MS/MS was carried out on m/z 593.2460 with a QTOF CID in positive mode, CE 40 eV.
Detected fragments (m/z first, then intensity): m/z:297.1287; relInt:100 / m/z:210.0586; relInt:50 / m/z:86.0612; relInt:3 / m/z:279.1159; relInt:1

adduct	[2M+H]+
formula	C14H20N2O3S
name	2-(3-{[(oxolan-3-yl)amino]methyl}phenyl)-1lambda6,2-thiazolidine-1,1-dione
smiles	O=S1(=O)CCCN1c1cccc(CNC2CCOC2)c1
